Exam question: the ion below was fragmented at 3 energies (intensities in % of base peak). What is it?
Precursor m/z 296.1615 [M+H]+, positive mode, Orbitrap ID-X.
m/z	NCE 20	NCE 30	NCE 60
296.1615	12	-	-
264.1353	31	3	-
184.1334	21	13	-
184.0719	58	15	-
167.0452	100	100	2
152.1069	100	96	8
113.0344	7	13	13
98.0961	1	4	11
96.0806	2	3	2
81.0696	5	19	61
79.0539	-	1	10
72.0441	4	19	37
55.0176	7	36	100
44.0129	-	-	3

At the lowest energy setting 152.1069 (C9H14NO+) is the base peak; at the highest, 55.0176 (C3H3O+) is.
Which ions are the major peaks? 264.1353 C13H18N3O3+; 184.1334 C10H18NO2+; 184.0719 C7H10N3O3+; 167.0452 C7H7N2O3+; 152.1069 C9H14NO+; 113.0344 C4H5N2O2+; 98.0961 C6H12N+; 81.0696 C6H9+. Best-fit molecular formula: C14H21N3O4. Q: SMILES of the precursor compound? C1CCC(OC)CC1NC(=O)CCn1cc[nH]c(=O)c1=O.
